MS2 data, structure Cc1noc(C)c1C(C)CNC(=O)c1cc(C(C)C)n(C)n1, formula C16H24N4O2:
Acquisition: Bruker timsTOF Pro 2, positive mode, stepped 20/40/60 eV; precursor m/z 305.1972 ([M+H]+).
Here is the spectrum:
picco 96.0810: 0.03
picco 108.0684: 0.08
picco 136.0633: 0.09
picco 138.0916: 0.08
picco 151.0869: 1.00
picco 305.1976: 0.17
CCS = 175.5
